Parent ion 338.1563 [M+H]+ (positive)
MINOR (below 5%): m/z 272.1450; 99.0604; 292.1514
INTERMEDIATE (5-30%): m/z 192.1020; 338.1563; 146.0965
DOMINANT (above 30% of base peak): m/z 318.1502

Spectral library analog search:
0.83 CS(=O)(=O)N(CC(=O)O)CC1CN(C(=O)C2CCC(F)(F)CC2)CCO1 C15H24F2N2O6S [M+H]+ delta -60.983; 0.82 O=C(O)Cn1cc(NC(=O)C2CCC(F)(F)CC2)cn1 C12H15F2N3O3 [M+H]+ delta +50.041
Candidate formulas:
C9H23F3N5O3P (-0.1 ppm), C18H21F2NO3 (+0.2 ppm), C13H22ClF2N5O (+2.8 ppm); 22 CHNOPSFCl formulas within 5 ppm
What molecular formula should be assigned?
C18H21F2NO3
Which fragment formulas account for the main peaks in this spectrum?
318.1502 C18H21FNO3+, 272.1450 C17H19FNO+, 192.1020 C11H14NO2+, 146.0965 C10H12N+
Structure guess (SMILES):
c1cccc(C2(C(=O)O)CCN(C(=O)C3CCC(F)(F)CC3)C2)c1
MS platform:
Orbitrap ID-X
Collision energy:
NCE 20
